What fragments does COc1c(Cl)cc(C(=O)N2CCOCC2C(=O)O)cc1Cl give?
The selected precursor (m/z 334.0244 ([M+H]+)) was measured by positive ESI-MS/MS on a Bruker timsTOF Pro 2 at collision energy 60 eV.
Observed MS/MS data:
strong (>30%): 108.9844 111.0001 112.0076 144.9611 159.9482 202.9667
medium (5-30%): 74.0155 75.0236 96.9842 131.9534 172.9670 187.9428
